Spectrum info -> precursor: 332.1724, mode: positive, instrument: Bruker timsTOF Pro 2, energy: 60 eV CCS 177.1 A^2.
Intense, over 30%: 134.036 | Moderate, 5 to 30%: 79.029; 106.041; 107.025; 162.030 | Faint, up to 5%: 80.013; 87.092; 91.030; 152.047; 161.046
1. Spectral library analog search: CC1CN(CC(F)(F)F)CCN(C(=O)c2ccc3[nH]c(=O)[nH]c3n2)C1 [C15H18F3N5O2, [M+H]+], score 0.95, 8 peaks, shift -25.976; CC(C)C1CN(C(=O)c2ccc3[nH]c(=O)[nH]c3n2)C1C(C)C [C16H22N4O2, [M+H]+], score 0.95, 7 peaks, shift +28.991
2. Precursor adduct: [M+H]+
3. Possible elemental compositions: C16H21N5O3 (+2.1 ppm), C15H26ClN3O3 (-3.5 ppm), C14H20F3N5O (+9.4 ppm); 35 CHNOPSFCl formulas within 10 ppm
4. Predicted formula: C16H21N5O3
5. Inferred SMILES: CC(C)(C)C(=O)N1CCN(C(=O)c2ccc3[nH]c(=O)[nH]c3n2)CC1
6. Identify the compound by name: 5-[4-(2,2-dimethylpropanoyl)piperazine-1-carbonyl]-1H,2H,3H-imidazo[4,5-b]pyridin-2-one
